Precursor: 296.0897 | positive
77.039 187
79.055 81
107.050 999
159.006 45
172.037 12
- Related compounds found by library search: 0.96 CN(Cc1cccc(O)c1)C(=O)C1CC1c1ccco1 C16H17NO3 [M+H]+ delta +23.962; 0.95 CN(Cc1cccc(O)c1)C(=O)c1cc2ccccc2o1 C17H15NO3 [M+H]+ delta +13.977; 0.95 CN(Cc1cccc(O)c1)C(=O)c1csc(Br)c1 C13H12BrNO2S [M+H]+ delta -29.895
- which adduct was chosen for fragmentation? [M+H]+
- Candidate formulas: C11H18ClNO6 (+0.5 ppm), C15H12F3NO2 (+1.4 ppm), C9H17N3O6S (-4.7 ppm); 44 CHNOPSFCl formulas within 10 ppm
- Molecular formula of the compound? C15H12F3NO2
- Structure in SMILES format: CN(Cc1cccc(O)c1)C(=O)c1ccc(F)c(F)c1F
- Instrument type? Bruker timsTOF Pro 2
- Collision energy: 40 eV
- CCS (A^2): 162.1
